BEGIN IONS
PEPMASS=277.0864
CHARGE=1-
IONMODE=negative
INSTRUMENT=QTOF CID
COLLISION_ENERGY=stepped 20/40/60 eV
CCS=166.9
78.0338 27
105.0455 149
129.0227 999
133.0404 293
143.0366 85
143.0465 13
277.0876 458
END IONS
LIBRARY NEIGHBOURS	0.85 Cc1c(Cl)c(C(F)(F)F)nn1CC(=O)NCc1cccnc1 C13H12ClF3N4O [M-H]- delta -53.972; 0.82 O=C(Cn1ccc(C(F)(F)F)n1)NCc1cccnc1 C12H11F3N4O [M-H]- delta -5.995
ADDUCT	[M-H]-
NEUTRAL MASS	278.0934
FORMULA	C13H15ClN4O
SMILES	Cc1nn(CC(=O)NCc2ccncc2)c(C)c1Cl
